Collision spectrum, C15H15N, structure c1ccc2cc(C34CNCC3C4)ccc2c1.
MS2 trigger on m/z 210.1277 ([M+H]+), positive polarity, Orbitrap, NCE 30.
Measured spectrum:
Tall, 30-100%: 169.0888. Medium, 5-30%: 82.0652 / 141.0701 / 168.0811 / 178.0781 / 193.1015 / 210.1282. Short, 0-5%: 165.0702 / 167.0859 / 181.1016.
